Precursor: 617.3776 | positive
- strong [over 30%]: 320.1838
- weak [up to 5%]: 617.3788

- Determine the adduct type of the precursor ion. [2M+Na]+
- Suggest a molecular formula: C16H27NO4
- Exercise: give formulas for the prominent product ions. 320.1838 C16H27NNaO4+
- Instrument: Bruker timsTOF Pro 2
- Energy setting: 20 eV
- CCS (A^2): 252.4
